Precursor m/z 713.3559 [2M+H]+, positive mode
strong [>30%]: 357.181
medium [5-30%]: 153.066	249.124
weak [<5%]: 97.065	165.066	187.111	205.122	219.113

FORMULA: C20H24N2O4
FRAGMENTS: 357.181 C20H25N2O4+, 249.124 C13H17N2O3+, 219.113 C12H15N2O2+, 153.066 C7H9N2O2+
RDBE: 10
SMILES: COc1ccccc1C1(CNC(=O)c2ccn(C)c(=O)c2)CCOCC1
INSTRUMENT: Bruker timsTOF Pro 2
COLLISION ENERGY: 40 eV
CCS: 266.9
